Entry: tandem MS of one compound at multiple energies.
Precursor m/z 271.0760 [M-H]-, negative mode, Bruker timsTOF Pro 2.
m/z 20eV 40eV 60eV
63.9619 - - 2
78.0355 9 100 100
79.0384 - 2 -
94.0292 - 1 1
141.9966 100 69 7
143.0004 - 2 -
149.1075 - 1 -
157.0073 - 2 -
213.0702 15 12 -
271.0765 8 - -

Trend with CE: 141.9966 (C5H4NO2S-) dominant early, 78.0355 (C5H4N-) dominant late.
Fragments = 213.0702 C9H13N2O2S-; 141.9966 C5H4NO2S-; 78.0355 C5H4N-
Formula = C11H16N2O4S
Smiles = CCC(C)N(CC(=O)O)S(=O)(=O)c1cccnc1
Name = 2-[N-(butan-2-yl)pyridine-3-sulfonamido]acetic acid
